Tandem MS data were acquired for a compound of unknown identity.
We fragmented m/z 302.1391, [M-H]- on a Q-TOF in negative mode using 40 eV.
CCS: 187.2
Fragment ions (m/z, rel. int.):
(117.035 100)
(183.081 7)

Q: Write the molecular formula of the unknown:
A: C17H21NO4
Q: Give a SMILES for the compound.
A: CCN(Cc1c(C(=O)O)oc2ccccc12)C1CCCOC1
Q: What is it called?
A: 3-{[ethyl(oxan-3-yl)amino]methyl}-1-benzofuran-2-carboxylic acid
